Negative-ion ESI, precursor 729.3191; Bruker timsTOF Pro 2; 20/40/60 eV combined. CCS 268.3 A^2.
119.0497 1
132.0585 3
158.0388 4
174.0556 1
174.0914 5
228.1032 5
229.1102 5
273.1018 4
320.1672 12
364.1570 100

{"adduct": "[2M-H]-", "neutral_mass": "365.1627", "formula": "C22H23NO4", "smiles": "O=C(O)C1CCN(C(=O)C2CC2c2ccc(OCc3ccccc3)cc2)C1"}
